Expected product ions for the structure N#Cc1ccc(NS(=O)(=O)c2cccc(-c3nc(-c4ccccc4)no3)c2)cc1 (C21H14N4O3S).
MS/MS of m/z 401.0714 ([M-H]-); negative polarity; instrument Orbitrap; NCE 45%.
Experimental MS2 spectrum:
401.0706:54[C21H13N4O3S-] 337.1086:42 298.0282:12[C14H8N3O3S-] 288.0201:28 282.0333:47[C14H8N3O2S-] 256.0302:77[C13H8N2O2S-] 244.0507:14 237.0657:7 234.0663:31 220.0635:4 219.0554:62 218.0713:18 191.0605:18 117.0452:100[C7H5N2-] 116.0374:24[C7H4N2-] 41.9980:16
